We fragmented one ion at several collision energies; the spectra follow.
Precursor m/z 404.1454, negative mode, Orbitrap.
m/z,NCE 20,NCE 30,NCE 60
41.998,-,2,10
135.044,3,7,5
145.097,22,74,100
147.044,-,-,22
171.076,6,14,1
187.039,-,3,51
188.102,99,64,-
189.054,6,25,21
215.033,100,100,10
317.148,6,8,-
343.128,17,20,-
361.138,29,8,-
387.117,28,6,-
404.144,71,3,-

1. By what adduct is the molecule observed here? [M-H]-
2. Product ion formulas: 387.117 C19H19N2O7-, 361.138 C18H21N2O6-, 343.128 C18H19N2O5-, 188.102 C7H14N3O3-, 171.076 C7H11N2O3-, 41.998 CNO-
3. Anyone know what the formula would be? C19H23N3O7
4. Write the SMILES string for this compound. Cc1c(CC(=O)NC(CCCCNC(N)=O)C(=O)O)c(=O)oc2cc(O)ccc12
5. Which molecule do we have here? EiM07-28582
